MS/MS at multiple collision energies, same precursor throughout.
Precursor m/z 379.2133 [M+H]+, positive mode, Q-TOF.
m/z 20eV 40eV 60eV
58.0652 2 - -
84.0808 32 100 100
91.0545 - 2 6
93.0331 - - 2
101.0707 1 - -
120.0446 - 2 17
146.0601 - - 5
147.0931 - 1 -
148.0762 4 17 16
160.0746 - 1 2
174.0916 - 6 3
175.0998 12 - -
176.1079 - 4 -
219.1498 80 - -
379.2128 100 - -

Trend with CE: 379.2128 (C22H27N4O2+) dominant early, 84.0808 (C5H10N+) dominant late.
Q: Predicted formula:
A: C22H26N4O2
Q: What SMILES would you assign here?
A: CCN1CC(CN(C)Cc2nc(Cc3ccccc3)no2)Oc2ccccc21
Q: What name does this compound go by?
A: [(3-benzyl-1,2,4-oxadiazol-5-yl)methyl][(4-ethyl-3,4-dihydro-2H-1,4-benzoxazin-2-yl)methyl]methylamine
